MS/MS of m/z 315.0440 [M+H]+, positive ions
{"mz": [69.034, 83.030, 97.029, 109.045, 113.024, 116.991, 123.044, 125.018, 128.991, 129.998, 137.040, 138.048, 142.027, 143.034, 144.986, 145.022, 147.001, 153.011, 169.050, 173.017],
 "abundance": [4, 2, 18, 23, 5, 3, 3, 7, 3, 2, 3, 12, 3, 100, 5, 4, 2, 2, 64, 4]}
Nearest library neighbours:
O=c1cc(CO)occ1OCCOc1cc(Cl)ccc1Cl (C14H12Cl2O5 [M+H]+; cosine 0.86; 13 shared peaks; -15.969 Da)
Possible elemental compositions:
C8H16ClN4O3PS (-0.6 ppm), C14H12ClFO5 (+3.2 ppm), C9H12F2N2O6S (-5.4 ppm), C15H11ClN4S (-8.2 ppm), C8H15N2O7PS (+9.4 ppm); 85 CHNOPSFCl formulas within 10 ppm
Q: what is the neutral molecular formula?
C14H12ClFO5
Give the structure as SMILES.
O=c1cc(CO)occ1OCCOc1ccc(F)cc1Cl
Instrument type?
Bruker timsTOF Pro 2
Energy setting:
40 eV
CCS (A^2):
166.9
